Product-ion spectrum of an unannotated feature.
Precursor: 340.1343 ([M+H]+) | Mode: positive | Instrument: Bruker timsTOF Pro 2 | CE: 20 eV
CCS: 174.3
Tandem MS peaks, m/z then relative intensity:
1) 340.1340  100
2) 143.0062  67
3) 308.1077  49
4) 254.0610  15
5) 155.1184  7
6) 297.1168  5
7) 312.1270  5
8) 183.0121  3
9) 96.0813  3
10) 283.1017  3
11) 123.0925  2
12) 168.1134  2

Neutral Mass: 339.1262
Precursor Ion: C15H20ClFN5O+
Fragments: 308.1077 C14H16ClFN5+, 254.0610 C10H10ClFN5+, 143.0062 C7H5ClF+
Neutral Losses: CH4O (methanol) to 308.1077
Formula: C15H19ClFN5O
Rdbe: 8
Groups: methoxy; aniline nitrogen; benzene ring; piperidine; aryl fluoride; aryl chloride
Smiles: n1nnc(N2CCCC(COC)C2)n1Cc1ccc(F)c(Cl)c1
